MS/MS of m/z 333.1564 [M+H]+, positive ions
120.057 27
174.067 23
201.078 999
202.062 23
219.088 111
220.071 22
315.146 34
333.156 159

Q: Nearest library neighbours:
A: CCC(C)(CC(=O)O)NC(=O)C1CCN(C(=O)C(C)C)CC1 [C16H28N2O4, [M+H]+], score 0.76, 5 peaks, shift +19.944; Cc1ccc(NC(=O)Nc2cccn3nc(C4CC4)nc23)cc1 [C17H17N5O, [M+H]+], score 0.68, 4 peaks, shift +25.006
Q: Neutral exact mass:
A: 332.1485
Q: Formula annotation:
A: C16H20N4O4
Q: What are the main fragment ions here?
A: 315.146 C16H19N4O3+; 219.088 C10H11N4O2+; 201.078 C10H9N4O+
Q: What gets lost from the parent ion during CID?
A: H2O (water) to 315.146
Q: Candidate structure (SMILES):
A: CCC(C)(CC(=O)O)NC(=O)CCc1nc(-c2ccccn2)no1
Q: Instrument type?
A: Bruker timsTOF Pro 2
Q: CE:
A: 20 eV
Q: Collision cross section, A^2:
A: 171.2
